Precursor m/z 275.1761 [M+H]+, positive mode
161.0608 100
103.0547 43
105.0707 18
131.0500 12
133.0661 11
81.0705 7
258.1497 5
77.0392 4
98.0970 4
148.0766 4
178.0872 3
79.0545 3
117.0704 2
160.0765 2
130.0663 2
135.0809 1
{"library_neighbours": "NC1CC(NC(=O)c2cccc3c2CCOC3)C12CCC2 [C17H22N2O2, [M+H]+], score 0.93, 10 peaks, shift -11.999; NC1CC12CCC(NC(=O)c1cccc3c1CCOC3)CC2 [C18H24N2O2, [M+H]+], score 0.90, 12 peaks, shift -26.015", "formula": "C16H22N2O2", "smiles": "NCC1(NC(=O)c2cccc3c2CCOC3)CCCC1", "instrument": "Bruker timsTOF Pro 2", "collision_energy": "40 eV", "ccs": "170.9"}
